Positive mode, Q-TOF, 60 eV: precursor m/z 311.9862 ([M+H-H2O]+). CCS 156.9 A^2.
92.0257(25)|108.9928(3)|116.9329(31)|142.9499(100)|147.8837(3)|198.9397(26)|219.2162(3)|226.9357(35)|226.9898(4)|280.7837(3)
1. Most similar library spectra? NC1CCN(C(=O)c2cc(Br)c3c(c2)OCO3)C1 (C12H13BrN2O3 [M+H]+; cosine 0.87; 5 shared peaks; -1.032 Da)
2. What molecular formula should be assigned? C12H12BrNO5
3. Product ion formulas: 226.9357 C8H4BrO3+; 198.9397 C7H4BrO2+; 142.9499 C5H4Br+; 92.0257 C6H4O+
4. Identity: 2-[1-(7-bromo-1,3-dioxaindan-5-yl)-N-methylformamido]propanoic acid
5. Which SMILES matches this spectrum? CC(C(=O)O)N(C)C(=O)c1cc(Br)c2c(c1)OCO2
